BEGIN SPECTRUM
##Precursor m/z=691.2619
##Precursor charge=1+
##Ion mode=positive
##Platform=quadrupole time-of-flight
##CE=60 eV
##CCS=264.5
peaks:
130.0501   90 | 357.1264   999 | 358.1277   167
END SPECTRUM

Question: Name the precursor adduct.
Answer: [2M+Na]+
Question: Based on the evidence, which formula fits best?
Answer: C17H22N2O3S
Question: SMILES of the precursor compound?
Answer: COc1ccc(C(C)(C)C)cc1S(=O)(=O)Nc1ncccc1C
Question: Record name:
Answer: 5-tert-butyl-2-methoxy-N-(3-methylpyridin-2-yl)benzene-1-sulfonamide
